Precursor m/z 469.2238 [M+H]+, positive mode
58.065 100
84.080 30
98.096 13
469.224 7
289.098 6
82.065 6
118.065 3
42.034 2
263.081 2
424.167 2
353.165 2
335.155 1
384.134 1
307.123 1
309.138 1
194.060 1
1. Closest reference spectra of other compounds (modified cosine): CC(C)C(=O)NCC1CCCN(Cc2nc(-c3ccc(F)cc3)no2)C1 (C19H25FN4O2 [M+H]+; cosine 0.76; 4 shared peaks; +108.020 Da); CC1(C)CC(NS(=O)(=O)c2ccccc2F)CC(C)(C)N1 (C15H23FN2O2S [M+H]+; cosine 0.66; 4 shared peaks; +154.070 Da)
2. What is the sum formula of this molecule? C28H28N4O3
3. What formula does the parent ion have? C28H29N4O3+
4. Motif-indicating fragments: 58.065 = dimethyliminium
5. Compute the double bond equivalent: 17
6. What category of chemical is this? Phenylpropanoids and polyketides > Macrolactams
7. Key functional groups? imide, tertiary amine, benzene ring, indole
8. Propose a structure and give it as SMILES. CN(C)CC1CCn2cc(c3ccccc32)C2=C(C(=O)NC2=O)c2cn(c3ccccc23)CCO1
9. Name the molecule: Ruboxistaurin
10. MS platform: Orbitrap ID-X
11. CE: 45% (normalized)
